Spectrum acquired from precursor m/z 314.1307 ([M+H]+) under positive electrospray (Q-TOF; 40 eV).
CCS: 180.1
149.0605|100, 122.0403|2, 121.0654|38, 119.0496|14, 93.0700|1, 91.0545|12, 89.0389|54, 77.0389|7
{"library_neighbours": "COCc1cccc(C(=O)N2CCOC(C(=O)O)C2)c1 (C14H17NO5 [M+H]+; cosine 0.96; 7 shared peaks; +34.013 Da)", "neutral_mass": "313.1227", "candidate_formulas": "C11H24ClN3O3S (+2.3 ppm), C17H16FN3O2 (+2.5 ppm), C14H17F6N (-9.9 ppm); 36 CHNOPSFCl formulas within 10 ppm", "formula": "C17H16FN3O2", "diagnostic_ions": "91.0545 = benzyl/tropylium, 77.0389 = phenyl", "smiles": "COCc1cccc(C(=O)NCc2nc3cc(F)ccc3[nH]2)c1"}
